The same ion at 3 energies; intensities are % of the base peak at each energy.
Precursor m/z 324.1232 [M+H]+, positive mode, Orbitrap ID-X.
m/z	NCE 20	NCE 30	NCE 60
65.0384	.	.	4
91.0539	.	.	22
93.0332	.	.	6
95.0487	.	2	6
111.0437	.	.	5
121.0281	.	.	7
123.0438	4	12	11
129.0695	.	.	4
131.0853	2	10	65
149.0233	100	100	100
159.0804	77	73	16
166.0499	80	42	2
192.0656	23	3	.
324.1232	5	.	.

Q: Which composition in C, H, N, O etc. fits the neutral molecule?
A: C19H17NO4
Q: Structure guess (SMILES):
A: CC(Cc1cc2ccccc2o1)NC(=O)c1ccc2c(c1)OCO2
